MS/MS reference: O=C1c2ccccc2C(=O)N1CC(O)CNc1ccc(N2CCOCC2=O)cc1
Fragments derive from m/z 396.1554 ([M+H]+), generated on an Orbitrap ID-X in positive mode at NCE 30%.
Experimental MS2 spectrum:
strong (>30%): 231.1128 [C13H15N2O2+]
medium (5-30%): 119.0602 [C7H7N2+] 160.0394 [C9H6NO2+] 186.0551 [C11H8NO2+] 204.0655 [C11H10NO3+] 205.0973 [C11H13N2O2+] 243.0769 [C13H11N2O3+] 378.1451 [C21H20N3O4+] 396.1556 [C21H22N3O5+]
weak (<5%): 130.0651 [C9H8N+] 191.0817 [C10H11N2O2+] 261.0875 [C13H13N2O4+]
